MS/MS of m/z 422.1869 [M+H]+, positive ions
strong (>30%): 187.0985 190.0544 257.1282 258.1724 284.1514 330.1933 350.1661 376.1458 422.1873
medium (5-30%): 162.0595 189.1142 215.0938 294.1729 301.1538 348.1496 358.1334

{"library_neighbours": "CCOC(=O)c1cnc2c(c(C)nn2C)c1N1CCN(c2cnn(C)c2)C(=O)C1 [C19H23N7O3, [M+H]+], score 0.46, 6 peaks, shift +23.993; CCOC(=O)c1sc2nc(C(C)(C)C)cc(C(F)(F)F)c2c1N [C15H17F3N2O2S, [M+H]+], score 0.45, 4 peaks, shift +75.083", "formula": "C19H27N5O4S", "smiles": "n1c(C)c2c(N3CCN(C4CCS(=O)(=O)C4)CC3)c(C(=O)OCC)cnc2n1C", "instrument": "Bruker timsTOF Pro 2", "collision_energy": "40 eV", "ccs": "200.0"}
